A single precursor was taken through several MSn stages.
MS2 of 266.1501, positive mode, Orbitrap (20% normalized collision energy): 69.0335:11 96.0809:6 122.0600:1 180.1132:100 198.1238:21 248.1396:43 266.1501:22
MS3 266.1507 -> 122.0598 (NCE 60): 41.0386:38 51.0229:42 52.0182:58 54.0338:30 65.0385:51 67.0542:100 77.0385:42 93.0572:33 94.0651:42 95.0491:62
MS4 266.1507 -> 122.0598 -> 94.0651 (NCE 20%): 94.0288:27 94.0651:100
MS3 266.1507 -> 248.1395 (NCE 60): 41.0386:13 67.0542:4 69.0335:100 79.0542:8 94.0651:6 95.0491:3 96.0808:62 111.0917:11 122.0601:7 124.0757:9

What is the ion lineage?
C13H20N3O3+ -(C6H12N2O2)-> C7H8NO+ -(CO)-> C6H8N+
C13H20N3O3+ -(H2O)-> C13H18N3O2+
ADDUCT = [M+H]+
FORMULA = C13H19N3O3
SMILES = Cc1noc(CC2(O)CCCN(C(=O)C3CC3)C2)n1
